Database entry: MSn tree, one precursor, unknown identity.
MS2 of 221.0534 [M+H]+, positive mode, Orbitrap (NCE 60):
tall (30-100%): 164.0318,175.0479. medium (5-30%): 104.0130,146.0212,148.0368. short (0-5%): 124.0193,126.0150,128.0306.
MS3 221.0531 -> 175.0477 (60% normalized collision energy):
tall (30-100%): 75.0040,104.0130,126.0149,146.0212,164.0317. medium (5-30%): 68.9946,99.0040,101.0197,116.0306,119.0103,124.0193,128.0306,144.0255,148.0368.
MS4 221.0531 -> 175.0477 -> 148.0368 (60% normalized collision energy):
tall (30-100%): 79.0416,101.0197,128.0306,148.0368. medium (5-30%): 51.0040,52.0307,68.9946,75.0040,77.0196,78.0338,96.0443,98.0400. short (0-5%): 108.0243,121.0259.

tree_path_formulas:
C8H8F3N2O2+ -(CH2O2)-> C7H6F3N2+ -(CHN)-> C6H5F3N+
Elemental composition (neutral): C8H7F3N2O2
Top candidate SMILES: O=C(O)CNc1ccc(C(F)(F)F)cn1
